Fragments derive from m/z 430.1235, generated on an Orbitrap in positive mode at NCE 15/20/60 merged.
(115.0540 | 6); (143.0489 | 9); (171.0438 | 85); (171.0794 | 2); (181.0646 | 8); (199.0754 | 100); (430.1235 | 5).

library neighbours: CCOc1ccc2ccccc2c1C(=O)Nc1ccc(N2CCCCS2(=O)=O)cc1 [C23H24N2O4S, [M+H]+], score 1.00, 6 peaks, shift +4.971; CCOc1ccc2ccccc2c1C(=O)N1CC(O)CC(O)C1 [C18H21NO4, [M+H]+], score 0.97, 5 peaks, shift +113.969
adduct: [M+H]+
neutral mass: 429.1159
candidate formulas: C21H17F6NO2 (-0.3 ppm), C21H20FN3O4S (+0.9 ppm), C12H24Cl2F3N5O4 (+1.1 ppm), C18H25Cl2N5OS (+1.3 ppm), C15H22ClF6NO4 (+4.8 ppm); 113 CHNOPSFCl formulas within 5 ppm
formula: C21H20FN3O4S
fragments: 199.0754 C13H11O2+; 171.0438 C11H7O2+; 143.0489 C10H7O+
groups: amide, aniline nitrogen, sulfonamide, benzene ring, aryl fluoride
smiles: CCOc1ccc2ccccc2c1C(=O)Nc1cc2c(cc1F)N(C)S(=O)(=O)N2C
